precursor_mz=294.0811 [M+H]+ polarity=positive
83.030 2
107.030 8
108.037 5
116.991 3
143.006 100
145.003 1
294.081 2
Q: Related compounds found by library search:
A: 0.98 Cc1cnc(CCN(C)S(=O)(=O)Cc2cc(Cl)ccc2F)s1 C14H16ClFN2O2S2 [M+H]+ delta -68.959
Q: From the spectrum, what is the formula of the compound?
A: C14H13ClFN3O
Q: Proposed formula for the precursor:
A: C14H14ClFN3O+
Q: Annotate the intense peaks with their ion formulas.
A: 143.006 C7H5ClF+, 108.037 C7H5F+, 107.030 C7H4F+
Q: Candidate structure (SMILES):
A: Cc1cnc(C(=O)N(C)Cc2c(F)cccc2Cl)cn1
Q: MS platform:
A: Bruker timsTOF Pro 2
Q: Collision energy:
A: stepped 20/40/60 eV
Q: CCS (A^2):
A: 160.1
